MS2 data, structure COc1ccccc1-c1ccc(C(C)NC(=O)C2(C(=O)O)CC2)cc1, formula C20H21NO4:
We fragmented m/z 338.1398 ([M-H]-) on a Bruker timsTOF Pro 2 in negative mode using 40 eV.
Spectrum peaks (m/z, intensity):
strong (>30%): 210.093 264.103
medium (5-30%): 168.058 183.081 294.150
weak (<5%): 110.062 194.060 195.081 223.077
CCS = 194.7
